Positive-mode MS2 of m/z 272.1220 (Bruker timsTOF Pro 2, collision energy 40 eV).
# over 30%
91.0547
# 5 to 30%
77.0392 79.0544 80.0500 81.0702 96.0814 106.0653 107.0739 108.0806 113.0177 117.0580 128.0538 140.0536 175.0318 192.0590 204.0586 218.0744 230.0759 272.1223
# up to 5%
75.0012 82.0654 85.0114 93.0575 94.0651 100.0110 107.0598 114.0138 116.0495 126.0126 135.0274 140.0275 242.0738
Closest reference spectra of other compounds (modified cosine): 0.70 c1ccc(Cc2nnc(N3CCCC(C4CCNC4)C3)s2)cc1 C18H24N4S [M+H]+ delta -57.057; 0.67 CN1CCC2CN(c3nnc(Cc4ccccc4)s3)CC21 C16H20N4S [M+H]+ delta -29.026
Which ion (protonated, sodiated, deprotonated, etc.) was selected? [M+H-NH3]+
Formulas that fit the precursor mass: C10H23F2N2O3P (-0.6 ppm), C15H20N4S (+1.4 ppm), C17H21ClN2 (+6.8 ppm), C7H19ClF2N8 (+8.1 ppm); 19 CHNOPSFCl formulas within 10 ppm
Formula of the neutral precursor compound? C15H20N4S
Which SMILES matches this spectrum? CC1CC(CN)CN1c1nnc(Cc2ccccc2)s1
